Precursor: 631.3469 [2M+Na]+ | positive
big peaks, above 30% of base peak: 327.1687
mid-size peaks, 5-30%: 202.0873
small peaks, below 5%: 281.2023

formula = C17H24N2O3
fragments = 327.1687 C17H24N2NaO3+; 202.0873 C12H12NO2+
smiles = O=C(CC)N1CCc2cc(C(=O)NC(CC)COC)ccc21
instrument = Bruker timsTOF Pro 2
collision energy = 60 eV
ccs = 247.3
